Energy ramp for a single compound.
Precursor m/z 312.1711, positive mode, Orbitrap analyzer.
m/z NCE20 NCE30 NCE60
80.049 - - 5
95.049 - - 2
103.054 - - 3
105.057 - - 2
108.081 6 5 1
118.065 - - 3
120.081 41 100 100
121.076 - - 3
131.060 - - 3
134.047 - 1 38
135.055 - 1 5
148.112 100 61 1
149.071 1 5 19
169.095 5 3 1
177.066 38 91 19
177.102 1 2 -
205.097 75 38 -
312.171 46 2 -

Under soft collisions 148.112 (C10H14N+) leads; under hard collisions 120.081 (C8H10N+) leads.
adduct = [M+H]+
fragments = 205.097 C11H13N2O2+, 177.066 C9H9N2O2+, 149.071 C8H9N2O+, 148.112 C10H14N+, 134.047 C7H6N2O+, 120.081 C8H10N+
formula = C18H21N3O2
smiles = c1ccc(NCCCN(C)c2ccccc2)c2c1OCC(=O)N2
